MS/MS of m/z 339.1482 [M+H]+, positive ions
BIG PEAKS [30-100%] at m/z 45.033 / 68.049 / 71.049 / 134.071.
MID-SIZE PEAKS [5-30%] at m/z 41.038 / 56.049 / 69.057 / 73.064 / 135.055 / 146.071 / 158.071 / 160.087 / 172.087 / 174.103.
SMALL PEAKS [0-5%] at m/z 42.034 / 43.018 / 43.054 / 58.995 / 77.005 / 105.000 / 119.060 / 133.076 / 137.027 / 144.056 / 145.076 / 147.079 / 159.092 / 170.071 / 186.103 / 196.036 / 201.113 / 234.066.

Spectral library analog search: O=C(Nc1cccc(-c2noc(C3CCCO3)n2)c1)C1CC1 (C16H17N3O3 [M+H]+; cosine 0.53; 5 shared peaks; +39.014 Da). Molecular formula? C15H22N4O3S. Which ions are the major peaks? 160.087 C9H10N3+; 134.071 C7H8N3+; 73.064 C4H9O+; 71.049 C4H7O+; 68.049 C4H6N+; 56.049 C3H6N+; 45.033 C2H5O+; 41.038 C3H5+. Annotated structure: COCCCS(=O)(=O)N1CCN(c2nccc(C)c2C#N)CC1. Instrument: Orbitrap ID-X. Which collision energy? NCE 60.
